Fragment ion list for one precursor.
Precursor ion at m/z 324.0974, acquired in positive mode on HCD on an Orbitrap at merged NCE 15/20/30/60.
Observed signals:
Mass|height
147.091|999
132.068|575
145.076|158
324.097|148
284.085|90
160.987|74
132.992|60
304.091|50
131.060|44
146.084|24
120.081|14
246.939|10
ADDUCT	[M+H]+
FORMULA	C15H15F2N3OS
SMILES	Cc1ccnc(C(NC(=O)c2ccsc2C(F)F)C2CC2)n1
